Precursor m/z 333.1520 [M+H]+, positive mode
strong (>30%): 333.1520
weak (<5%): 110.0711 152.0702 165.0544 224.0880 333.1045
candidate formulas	C13H23F3O6 (+0.2 ppm), C17H18F2N4O (-0.4 ppm), C9H25N4O7P (-4.1 ppm), C12H21FN6O2S (+5.0 ppm); 28 CHNOPSFCl formulas within 5 ppm
formula	C17H18F2N4O
groups	amide; benzene ring; piperidine; pyrimidine; aryl fluoride
smiles	c1(F)cccc(F)c1C(=O)N1CCC(Nc2cc(C)ncn2)CC1
instrument	Orbitrap ID-X
collision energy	20% (normalized)
